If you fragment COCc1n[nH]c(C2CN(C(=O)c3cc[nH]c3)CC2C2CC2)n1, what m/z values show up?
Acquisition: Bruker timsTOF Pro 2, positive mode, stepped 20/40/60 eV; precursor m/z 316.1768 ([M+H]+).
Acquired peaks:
94.0291,43
110.0967,2
133.0769,5
134.0789,4
162.1034,9
163.1236,8
191.1304,5
194.1296,2
223.1570,100
249.1355,3
316.1778,29
Ion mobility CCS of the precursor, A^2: 175.8
